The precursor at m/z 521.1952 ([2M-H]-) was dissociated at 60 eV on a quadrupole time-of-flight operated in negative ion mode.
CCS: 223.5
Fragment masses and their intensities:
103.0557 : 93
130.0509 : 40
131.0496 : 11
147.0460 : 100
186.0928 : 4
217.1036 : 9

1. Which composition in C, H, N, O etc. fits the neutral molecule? C14H15NO4
2. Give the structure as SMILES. O=C(O)C1COCCN1C(=O)C1Cc2ccccc21
